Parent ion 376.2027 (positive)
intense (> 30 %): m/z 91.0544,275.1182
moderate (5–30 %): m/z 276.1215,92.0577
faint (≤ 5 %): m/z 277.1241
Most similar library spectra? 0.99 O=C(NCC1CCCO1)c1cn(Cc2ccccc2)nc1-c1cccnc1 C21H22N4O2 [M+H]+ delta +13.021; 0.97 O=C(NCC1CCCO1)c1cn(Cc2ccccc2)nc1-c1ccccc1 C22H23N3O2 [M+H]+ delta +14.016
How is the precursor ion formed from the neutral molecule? [M+H]+
Which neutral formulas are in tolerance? C17H30ClF4NO (+0.6 ppm), C11H28F2N7O3P (-1.4 ppm), C23H25N3O2 (+2.0 ppm), C21H30NO3P (-2.4 ppm), C10H30ClN9O2S (+6.0 ppm); 59 CHNOPSFCl formulas within 10 ppm
Elemental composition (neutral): C23H25N3O2
State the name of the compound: 1-benzyl-3-(4-methylphenyl)-N-[(oxolan-2-yl)methyl]-1H-pyrazole-4-carboxamide
Putative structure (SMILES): C(c1ccccc1)n1cc(C(=O)NCC2CCCO2)c(-c2ccc(C)cc2)n1
Instrument: Bruker timsTOF Pro 2
Collision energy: 40 eV
Collision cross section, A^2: 198.7
